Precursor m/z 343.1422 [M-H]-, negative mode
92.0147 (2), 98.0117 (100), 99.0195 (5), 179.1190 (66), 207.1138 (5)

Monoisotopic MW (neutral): 344.1485. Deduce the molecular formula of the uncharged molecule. C17H20N4O4. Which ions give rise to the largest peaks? 207.1138 C11H15N2O2-, 179.1190 C10H15N2O-, 99.0195 C3H3N2O2-, 98.0117 C3H2N2O2-. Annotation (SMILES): O=C1NC2(CCCCCCC2)C(=O)N1Cc1nc(-c2ccoc2)no1. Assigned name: 3-{[3-(furan-3-yl)-1,2,4-oxadiazol-5-yl]methyl}-1,3-diazaspiro[4.7]dodecane-2,4-dione. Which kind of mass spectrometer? Bruker timsTOF Pro 2. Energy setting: 40 eV. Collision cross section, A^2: 187.2.
